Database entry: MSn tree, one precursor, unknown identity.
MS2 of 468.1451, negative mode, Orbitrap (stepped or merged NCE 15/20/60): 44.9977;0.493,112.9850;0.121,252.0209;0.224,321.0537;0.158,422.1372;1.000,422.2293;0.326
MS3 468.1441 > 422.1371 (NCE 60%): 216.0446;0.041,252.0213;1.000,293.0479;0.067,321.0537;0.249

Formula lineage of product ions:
C23H23ClN5O4- -(CH2O2)-> C22H21ClN5O2-
Q: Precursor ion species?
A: [M+HCOO]-
Q: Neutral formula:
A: C22H22ClN5O2
Q: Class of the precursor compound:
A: Benzodiazepines / 1,4-benzodiazepines
Q: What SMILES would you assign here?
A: CCNC(=O)CC1N=C(c2ccc(Cl)cc2)c2cc(OC)ccc2-n2c(C)nnc21
